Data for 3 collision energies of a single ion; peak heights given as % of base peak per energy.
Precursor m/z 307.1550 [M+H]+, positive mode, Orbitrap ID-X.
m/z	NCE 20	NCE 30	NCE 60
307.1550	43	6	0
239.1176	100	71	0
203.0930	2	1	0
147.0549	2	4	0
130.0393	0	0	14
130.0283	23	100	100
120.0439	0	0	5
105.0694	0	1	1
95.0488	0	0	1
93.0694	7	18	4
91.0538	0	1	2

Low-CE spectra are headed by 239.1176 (C15H15N2O+); high-CE spectra are headed by 130.0283 (C8H4NO+).
Interpreted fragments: 239.1176 C15H15N2O+, 130.0283 C8H4NO+, 93.0694 C7H9+
Neutral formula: C18H18N4O
2D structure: c1ccc(C(=O)N2C3CCC2CC(n2cccn2)C3)cc1C#N
